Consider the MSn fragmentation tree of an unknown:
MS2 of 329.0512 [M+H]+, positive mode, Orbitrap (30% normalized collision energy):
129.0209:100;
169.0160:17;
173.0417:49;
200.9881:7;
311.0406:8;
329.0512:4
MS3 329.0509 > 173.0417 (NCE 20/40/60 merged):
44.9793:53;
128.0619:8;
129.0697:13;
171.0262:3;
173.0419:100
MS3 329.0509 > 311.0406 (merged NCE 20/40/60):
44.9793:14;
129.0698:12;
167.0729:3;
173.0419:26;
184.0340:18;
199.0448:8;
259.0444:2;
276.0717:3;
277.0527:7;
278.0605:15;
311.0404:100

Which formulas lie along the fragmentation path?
C17H14ClN2OS+ -(C6H5ClN2O)-> C11H9S+
C17H14ClN2OS+ -(H2O)-> C17H12ClN2S+
FORMULA: C17H13ClN2OS
SMILES: O=C(CSc1ccc2ccccc2c1)Nc1ccc(Cl)cn1
